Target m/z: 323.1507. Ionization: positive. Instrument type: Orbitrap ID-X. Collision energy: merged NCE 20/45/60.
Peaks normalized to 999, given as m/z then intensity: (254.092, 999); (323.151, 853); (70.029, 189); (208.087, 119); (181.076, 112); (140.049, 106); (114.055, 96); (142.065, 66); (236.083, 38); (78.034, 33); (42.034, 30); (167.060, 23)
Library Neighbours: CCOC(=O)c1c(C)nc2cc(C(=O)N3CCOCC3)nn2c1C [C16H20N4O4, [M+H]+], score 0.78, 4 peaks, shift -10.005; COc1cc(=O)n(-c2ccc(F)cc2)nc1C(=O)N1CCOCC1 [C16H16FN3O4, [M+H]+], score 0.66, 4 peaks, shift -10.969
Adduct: [M+H]+
Formula: C18H18N4O2
Smiles: n12nc(C(=O)N3CCOCC3)cc1nc(-c1ccccc1)cc2C
